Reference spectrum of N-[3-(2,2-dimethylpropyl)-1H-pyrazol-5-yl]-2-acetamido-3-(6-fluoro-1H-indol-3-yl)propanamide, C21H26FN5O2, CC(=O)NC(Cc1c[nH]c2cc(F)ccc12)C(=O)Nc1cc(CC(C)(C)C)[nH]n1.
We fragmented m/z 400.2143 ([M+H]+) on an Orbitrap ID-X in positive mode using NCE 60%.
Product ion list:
```
- 84.0555 , 0.129
- 97.0634 , 0.042
- 98.0712 , 0.134
- 148.0556 , 0.082
- 150.0713 , 0.226
- 154.1337 , 1.000
- 160.0556 , 0.039
- 177.0822 , 0.451
- 178.0662 , 0.034
- 178.1339 , 0.061
- 187.0666 , 0.046
- 188.0506 , 0.061
- 235.1554 , 0.062
```
